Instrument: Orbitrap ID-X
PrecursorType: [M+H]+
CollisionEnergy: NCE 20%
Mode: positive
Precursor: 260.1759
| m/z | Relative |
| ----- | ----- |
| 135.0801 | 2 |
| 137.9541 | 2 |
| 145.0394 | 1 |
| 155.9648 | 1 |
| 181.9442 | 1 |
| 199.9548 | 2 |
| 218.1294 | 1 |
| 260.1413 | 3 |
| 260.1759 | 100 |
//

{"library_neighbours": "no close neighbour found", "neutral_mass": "259.1685", "formula": "C15H21N3O", "precursor_ion": "C15H22N3O+", "groups": "amide; pyridine; pyrrolidine", "smiles": "CC1CN(C(=O)c2ccnc(N3CCC(C)C3)c2)C1"}
